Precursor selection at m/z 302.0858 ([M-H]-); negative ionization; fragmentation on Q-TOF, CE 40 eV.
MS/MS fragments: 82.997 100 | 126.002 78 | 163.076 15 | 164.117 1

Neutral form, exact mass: 303.0929
Write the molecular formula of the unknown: C16H17NO3S
Structure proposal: Cc1ccccc1CC(CNC(=O)c1cccs1)C(=O)O
